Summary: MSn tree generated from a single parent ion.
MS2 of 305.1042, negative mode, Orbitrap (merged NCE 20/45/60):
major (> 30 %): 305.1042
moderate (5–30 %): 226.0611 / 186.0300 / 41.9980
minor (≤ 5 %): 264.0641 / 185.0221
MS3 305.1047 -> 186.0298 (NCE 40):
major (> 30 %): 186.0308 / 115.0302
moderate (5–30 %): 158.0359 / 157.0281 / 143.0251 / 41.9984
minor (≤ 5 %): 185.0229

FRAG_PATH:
C17H13N4O2- -(C8H9N)-> C9H4N3O2-
- Which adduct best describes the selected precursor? [M-H]-
- Best-fit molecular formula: C17H14N4O2
- Structure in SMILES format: O=C(Nc1ccc2ncn(C3CC3)c(=O)c2c1)c1cccnc1
